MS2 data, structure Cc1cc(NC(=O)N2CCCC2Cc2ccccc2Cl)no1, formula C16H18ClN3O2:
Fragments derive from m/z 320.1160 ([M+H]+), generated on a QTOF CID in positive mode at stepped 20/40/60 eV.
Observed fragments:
strong (>30%): 125.016 320.116 222.068
medium (5-30%): 99.056 196.088 125.035 154.062 142.067 116.062
Collision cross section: 166.1
